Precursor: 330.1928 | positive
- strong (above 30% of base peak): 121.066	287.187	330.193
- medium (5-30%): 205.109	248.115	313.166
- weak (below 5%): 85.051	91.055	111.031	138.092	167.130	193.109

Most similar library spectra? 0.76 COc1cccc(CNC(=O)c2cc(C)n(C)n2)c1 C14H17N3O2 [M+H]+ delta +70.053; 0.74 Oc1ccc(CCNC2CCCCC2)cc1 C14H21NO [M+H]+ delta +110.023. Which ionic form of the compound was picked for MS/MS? [M+H]+. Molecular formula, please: C17H23N5O2. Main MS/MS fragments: 313.166 C17H21N4O2+; 248.115 C11H14N5O2+; 205.109 C10H13N4O+; 121.066 C8H9O+. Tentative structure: COc1cccc(CNC(=O)Nc2ncn(C3CCCCC3)n2)c1. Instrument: Bruker timsTOF Pro 2. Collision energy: 20 eV. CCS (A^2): 186.7.
